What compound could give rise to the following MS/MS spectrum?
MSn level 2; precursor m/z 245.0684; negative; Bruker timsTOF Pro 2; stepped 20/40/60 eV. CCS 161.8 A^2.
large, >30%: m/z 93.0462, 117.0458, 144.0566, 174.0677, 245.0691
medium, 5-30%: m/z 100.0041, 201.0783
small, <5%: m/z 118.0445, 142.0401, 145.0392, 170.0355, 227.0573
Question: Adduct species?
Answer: [M-H]-
Question: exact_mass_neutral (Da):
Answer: 246.0753
Question: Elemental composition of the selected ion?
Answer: C11H9N4O3-
Question: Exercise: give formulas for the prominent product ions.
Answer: 201.0783 C10H9N4O-, 174.0677 C9H8N3O-, 144.0566 C8H6N3-
Question: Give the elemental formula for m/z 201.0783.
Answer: C10H9N4O-
Question: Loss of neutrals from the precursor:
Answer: CO2 (carbon dioxide) to 201.0783
Question: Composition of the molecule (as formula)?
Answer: C11H10N4O3
Question: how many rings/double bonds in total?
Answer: 9
Question: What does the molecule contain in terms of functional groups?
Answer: carboxylic acid; amide; pyridine; pyrazole
Question: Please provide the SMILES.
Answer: O=C(O)CNC(=O)c1cnn(-c2cccnc2)c1
